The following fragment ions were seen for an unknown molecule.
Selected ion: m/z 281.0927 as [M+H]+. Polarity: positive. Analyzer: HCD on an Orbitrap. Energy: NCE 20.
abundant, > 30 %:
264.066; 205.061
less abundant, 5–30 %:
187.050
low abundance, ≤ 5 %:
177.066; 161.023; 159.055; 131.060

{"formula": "C16H12N2O3", "smiles": "NC(=O)c1nc(-c2ccccc2)oc1Oc1ccccc1"}
